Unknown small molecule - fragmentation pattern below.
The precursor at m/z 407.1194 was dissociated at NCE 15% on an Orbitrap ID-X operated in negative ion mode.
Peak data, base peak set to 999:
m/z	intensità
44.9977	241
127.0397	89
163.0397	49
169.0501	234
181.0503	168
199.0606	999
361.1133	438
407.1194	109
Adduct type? [M+HCOO]-
Main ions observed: 361.1133 C15H21O10-, 199.0606 C9H11O5-, 181.0503 C9H9O4-, 169.0501 C8H9O4-, 163.0397 C9H7O3-, 127.0397 C6H7O3-, 44.9977 CHO2-
Which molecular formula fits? C15H22O10
To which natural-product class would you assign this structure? Terpenoids / Monoterpenoids / Iridoids monoterpenoids
Best-matching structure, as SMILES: OCC1OC(OC2OC=CC3C(O)C4OC4(CO)C23)C(O)C(O)C1O
Molecule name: Catalpol
